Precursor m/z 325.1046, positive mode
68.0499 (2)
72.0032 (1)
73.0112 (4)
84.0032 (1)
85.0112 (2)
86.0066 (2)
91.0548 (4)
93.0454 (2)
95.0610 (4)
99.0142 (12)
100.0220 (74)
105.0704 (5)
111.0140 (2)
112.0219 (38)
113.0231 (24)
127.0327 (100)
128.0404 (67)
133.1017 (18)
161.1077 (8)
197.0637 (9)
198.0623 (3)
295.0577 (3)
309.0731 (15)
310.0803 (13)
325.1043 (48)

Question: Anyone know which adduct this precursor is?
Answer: [M+H]+
Question: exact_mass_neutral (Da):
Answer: 324.0966
Question: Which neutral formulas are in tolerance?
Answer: C11H17FN2O8 (+1.3 ppm), C12H21FN2O3S2 (-1.4 ppm), C15H20N2O2S2 (+2.2 ppm); 71 CHNOPSFCl formulas within 10 ppm
Question: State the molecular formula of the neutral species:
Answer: C15H20N2O2S2
Question: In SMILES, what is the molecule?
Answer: Cc1ncsc1CNS(=O)(=O)c1ccc(C(C)(C)C)cc1
Question: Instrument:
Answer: Bruker timsTOF Pro 2
Question: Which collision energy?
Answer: 40 eV
Question: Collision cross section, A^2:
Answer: 184.7
